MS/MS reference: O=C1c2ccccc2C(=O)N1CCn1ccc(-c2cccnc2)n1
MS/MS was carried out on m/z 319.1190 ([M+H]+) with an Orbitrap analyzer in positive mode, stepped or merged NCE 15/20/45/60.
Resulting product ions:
peak_mz = 118.065, 129.033, 130.029, 146.071, 147.044, 158.071, 172.087, 174.055, 319.119
Height = 2, 11, 7, 6, 36, 15, 4, 23, 100
ann = C8H8N+, C9H5O+, C8H4NO+, C8H8N3+, -, C9H8N3+, C10H10N3+, C10H8NO2+, C18H15N4O2+
